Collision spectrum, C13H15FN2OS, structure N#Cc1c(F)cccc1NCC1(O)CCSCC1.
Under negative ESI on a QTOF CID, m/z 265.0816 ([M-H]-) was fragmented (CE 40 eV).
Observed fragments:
**+++, above 30% of base peak** 120.026 [C7H3FN-] 135.037 [C7H4FN2-]
**++, 5-30%** 149.052 [C8H6FN2-] 115.031
**+, below 5%** 100.019 [C7H2N-] 114.022 [C7H2N2-]
